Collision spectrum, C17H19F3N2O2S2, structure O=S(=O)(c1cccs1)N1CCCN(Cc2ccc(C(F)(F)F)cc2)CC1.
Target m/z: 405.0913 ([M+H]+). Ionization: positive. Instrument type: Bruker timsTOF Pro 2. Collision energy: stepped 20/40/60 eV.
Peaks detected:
mz 98.084; intensity 10
mz 109.045; intensity 14
mz 146.957; intensity 3
mz 159.042; intensity 100
mz 188.069; intensity 5
mz 216.100; intensity 3
mz 245.042; intensity 3
mz 405.092; intensity 86
CCS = 186.7
